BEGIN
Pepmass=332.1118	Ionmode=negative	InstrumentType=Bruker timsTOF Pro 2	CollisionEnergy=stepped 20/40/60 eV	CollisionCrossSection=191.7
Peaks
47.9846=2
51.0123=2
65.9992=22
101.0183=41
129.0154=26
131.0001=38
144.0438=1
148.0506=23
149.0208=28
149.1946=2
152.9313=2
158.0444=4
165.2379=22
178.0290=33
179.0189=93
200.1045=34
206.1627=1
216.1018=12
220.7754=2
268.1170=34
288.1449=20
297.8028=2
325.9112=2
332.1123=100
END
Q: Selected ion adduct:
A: [M-H]-
Q: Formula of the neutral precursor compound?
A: C15H18F3NO4
Q: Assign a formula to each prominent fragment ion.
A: 216.1018 C11H13F3N-, 179.0189 C9H3F2NO-, 129.0154 C6H3F2O-
Q: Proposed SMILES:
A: O=C(O)CC1CCCN(C(=O)c2c(C(F)(F)F)coc2C)CC1
